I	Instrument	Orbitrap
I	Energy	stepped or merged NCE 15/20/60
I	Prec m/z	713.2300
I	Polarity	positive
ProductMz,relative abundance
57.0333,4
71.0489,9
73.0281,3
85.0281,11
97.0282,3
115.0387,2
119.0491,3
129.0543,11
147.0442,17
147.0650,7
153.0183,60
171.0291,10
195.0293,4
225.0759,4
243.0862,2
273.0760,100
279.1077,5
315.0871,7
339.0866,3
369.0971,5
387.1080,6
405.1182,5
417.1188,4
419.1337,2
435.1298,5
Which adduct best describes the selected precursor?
[M+H]+
Formula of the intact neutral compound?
C32H40O18
Give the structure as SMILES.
OC1C(O)COC(OCC2OC(Oc3cc(O)c4c(c3)OC(c3ccc(O)cc3)CC4=O)C(OC3OC(C)C(O)C(O)C3O)C(O)C2O)C1O
Which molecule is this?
Theaflavanoside II
